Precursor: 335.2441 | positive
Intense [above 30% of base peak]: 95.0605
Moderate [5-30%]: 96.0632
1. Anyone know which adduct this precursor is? [M+H]+
2. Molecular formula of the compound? C18H30N4O2
3. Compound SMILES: CC(C)N(Cc1cnn(C)c1)C(=O)CNC(=O)CC1CCCCC1
4. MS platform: Bruker timsTOF Pro 2
5. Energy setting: 40 eV
6. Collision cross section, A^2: 183.2
